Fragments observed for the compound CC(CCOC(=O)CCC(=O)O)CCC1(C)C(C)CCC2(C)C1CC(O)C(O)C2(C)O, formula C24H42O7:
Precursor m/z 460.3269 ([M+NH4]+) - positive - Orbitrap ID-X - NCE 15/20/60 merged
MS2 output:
55.0541(12),
69.0697(12),
81.0697(17),
93.0697(10),
95.0854(21),
107.0854(17),
109.1011(16),
119.0855(22),
121.1011(21),
133.1012(19),
145.1013(14),
147.1169(10),
159.1170(18),
271.2424(25),
289.2532(34),
307.2635(10),
377.2689(19),
389.2691(100),
407.2797(79),
425.2902(16)
